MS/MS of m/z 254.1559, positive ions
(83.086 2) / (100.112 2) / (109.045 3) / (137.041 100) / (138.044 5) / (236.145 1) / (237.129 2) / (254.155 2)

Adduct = [M+H]+
Neutral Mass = 253.1478
Candidate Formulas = C7H20FN7S (+0.5 ppm), C14H20FNO2 (+3.2 ppm), C14H23NOS (-5.6 ppm), C17H19NO (+7.7 ppm); 7 CHNOPSFCl formulas within 10 ppm
Formula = C14H20FNO2
Fragments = 137.041 C8H6FO+, 109.045 C7H6F+
Smiles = Cc1cc(F)ccc1C(=O)NC(CO)CC(C)C
Instrument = Bruker timsTOF Pro 2
Collision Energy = 20 eV
Ccs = 159.8
